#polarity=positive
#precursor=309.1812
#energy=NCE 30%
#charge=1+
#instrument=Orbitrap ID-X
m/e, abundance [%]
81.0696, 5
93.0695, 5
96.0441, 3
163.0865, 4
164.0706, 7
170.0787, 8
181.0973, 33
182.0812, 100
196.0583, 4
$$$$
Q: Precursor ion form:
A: [M+H]+
Q: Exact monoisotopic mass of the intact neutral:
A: 308.1736
Q: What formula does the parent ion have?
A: C16H25N2O4+
Q: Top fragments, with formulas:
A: 181.0973 C9H13N2O2+; 164.0706 C9H10NO2+; 81.0696 C6H9+
Q: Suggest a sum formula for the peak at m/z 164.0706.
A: C9H10NO2+
Q: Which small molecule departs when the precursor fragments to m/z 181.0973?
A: C7H12O2
Q: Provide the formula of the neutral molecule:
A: C16H24N2O4
Q: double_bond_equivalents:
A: 6
Q: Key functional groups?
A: amide; alcohol; pyridine
Q: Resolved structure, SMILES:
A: c1c(C)c(CC)[nH]c(=O)c1C(=O)NC1(CCO)CCOCC1
